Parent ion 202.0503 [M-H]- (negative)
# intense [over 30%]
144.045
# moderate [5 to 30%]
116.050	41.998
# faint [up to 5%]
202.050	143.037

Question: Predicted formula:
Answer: C11H9NO3
Question: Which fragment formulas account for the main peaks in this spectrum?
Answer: 144.045 C9H6NO-; 116.050 C8H6N-
Question: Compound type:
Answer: Organoheterocyclic compounds / Quinolines and derivatives
Question: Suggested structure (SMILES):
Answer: COc1cc(C(=O)O)c2ccccc2n1
Question: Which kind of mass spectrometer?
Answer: Orbitrap ID-X, MSn scans merged into one pseudo-MS2
Question: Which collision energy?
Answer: stepped or merged NCE 15/20/40/60
